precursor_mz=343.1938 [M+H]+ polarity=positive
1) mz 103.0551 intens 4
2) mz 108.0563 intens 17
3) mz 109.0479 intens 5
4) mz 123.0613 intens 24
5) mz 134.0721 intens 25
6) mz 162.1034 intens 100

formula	C19H23FN4O
fragments	123.0613 C8H8F+
smiles	N1(c2ncccn2)CCCC(NC(=O)CC(C)c2cccc(F)c2)C1
instrument	Bruker timsTOF Pro 2
collision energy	40 eV
ccs	171.3
